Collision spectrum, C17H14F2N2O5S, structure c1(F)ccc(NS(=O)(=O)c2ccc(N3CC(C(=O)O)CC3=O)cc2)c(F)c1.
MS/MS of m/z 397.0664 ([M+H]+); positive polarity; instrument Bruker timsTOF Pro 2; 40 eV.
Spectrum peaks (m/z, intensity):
101.020:104 105.058:254 106.066:747 120.044:64 128.031:613 129.038:281 132.081:128 159.068:72 204.066:774 205.074:999 220.061:303 297.050:313
Collision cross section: 190.8
